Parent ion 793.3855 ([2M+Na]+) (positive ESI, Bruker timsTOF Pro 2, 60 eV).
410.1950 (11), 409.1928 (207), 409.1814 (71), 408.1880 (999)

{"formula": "C19H26F3N3O2"}
